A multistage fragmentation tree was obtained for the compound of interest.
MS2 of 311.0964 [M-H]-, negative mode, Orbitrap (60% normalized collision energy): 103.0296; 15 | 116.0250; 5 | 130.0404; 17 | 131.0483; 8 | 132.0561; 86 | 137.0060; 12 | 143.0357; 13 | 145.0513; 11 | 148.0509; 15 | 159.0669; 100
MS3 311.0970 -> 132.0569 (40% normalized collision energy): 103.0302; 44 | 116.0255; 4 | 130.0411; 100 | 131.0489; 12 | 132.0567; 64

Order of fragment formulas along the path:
C16H15N4OS- -(C9H9NOS)-> C7H6N3-
Q: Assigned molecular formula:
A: C16H16N4OS
Q: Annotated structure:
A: CSc1ccc(C(O)CNc2ncnc3ncccc23)cc1
